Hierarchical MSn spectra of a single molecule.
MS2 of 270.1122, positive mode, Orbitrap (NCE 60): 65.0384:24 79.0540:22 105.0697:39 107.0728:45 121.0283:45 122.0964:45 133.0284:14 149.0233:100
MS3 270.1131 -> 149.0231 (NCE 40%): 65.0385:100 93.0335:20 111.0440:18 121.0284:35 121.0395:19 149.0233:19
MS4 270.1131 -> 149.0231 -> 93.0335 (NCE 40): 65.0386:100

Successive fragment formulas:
C16H16NO3+ -(C8H11N)-> C8H5O3+ -(C2O2)-> C6H5O+
1. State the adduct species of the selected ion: [M+H]+
2. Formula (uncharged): C16H15NO3
3. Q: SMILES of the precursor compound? Cc1cccc(C)c1NC(=O)c1ccccc1C(=O)O
4. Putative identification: Ftaxilide
